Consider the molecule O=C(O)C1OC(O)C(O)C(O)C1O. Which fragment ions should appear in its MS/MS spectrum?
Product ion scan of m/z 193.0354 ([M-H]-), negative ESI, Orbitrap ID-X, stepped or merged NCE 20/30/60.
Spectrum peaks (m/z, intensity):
59.0132, 100; 72.9925, 76; 113.0238, 73; 71.0132, 60; 85.0288, 47; 193.0344, 33; 89.0238, 32; 101.0238, 28;
73.0288, 23; 103.0030, 22; 131.0342, 15; 41.0028, 14
